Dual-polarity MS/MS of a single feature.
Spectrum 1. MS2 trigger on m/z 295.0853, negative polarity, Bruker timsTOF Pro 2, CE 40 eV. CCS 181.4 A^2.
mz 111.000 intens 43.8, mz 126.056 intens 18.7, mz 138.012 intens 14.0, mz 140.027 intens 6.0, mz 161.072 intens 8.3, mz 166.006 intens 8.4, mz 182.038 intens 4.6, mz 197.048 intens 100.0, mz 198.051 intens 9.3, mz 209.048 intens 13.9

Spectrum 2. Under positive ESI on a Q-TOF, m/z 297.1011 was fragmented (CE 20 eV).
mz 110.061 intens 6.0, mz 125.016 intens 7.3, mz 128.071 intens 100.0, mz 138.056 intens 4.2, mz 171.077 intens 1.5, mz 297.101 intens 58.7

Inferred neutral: 296.0926 from 295.0853 as [M-H]-; 296.0938 from 297.1011 as [M+H]+
{"formula": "C14H17ClN2O3", "fragments": "from the [M+H]+ precursor, 138.056 C7H8NO2+; 128.071 C6H10NO2+; 125.016 C7H6Cl+; 110.061 C6H8NO+", "smiles": "O=C(CN1CCC(C(=O)O)C1)NCc1ccc(Cl)cc1"}
